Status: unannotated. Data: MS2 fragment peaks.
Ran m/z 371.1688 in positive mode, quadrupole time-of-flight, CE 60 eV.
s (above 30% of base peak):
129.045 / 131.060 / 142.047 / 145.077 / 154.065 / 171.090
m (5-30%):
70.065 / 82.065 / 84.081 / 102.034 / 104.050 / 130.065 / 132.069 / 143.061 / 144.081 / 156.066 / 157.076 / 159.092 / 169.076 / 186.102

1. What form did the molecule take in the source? [M+H]+
2. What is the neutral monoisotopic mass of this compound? 370.1605
3. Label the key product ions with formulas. 169.076 C11H9N2+; 154.065 C11H8N+; 142.047 C7H6F2N+; 131.060 C8H7N2+; 129.045 C8H5N2+
4. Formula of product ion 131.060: C8H7N2+
5. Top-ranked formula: C20H20F2N4O
6. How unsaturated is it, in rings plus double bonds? 12
7. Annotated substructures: amide, tertiary amine, aniline nitrogen, nitrile, benzene ring, aryl fluoride
8. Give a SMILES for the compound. N#Cc1ccccc1N1CCCN(CC(=O)Nc2ccc(F)c(F)c2)CC1
